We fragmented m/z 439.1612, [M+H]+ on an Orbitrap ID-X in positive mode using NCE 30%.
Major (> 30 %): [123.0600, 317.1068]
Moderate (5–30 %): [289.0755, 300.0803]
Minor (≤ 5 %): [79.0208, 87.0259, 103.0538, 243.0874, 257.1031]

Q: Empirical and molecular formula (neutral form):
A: C23H23FN4O2S
Q: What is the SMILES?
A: CC(NC(=O)c1ccc(Oc2nccnc2N2CCSCC2)cc1)c1ccc(F)cc1
